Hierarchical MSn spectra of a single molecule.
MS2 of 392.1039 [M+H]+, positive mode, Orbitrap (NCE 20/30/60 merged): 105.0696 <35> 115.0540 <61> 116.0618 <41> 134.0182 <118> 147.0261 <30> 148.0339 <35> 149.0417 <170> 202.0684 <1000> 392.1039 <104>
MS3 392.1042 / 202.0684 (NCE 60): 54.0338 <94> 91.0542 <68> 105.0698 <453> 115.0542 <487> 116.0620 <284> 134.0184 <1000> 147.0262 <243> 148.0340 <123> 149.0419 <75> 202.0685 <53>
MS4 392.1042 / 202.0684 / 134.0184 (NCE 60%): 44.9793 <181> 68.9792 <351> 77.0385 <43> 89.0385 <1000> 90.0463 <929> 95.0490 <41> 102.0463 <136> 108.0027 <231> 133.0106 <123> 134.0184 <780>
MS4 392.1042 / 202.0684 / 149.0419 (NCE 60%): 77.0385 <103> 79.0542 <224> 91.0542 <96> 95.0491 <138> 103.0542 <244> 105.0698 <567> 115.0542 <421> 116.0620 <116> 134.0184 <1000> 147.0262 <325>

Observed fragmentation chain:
C19H17F3N3OS+, minus C7H5F3N2O gives C12H12NS+, minus C3H3N gives C9H9S+
Question: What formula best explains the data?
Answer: C19H16F3N3OS
Question: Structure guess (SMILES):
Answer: Cc1sc(CCNC(=O)c2ccc(C(F)(F)F)nc2)nc1-c1ccccc1
